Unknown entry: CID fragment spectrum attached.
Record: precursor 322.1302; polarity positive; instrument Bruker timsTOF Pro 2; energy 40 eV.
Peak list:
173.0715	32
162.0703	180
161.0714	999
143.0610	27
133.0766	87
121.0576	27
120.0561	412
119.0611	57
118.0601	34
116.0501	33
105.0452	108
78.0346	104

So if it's [M+H]+, the molecule itself is 322.1302 - 1.0073 = 321.1229 Da.
10 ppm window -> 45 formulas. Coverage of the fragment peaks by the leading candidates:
C17H15N5O2 +1.1 ppm, 89%
C14H16FN5O3 -2.5 ppm, 89%
C15H20N3O3P -4.1 ppm, 89%
C16H20ClN3O2 -4.6 ppm, 89%
C12H15F4N5O +5.1 ppm, 87%
Coverage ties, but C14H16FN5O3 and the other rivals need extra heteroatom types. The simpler C17H15N5O2 is right (+1.1 ppm; RDBE 13).
Interpretation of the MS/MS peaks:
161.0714 C9H9N2O+, loss of C8H7N3O
133.0766 C8H9N2+, loss of C9H7N3O2
120.0561 C6H6N3+, loss of C11H10N2O2
105.0452 C6H5N2+, loss of C11H11N3O2
78.0346 C5H4N+, loss of C12H12N4O2
Product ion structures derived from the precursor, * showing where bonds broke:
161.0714 *Cc1c(C)[nH]c(=O)c(C#N)c1C
78.0346 *c1ccccn1
Best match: Cc1[nH]c(=O)c(C#N)c(C)c1CCc1nc(-c2ccccn2)no1 [C17H15N5O2]
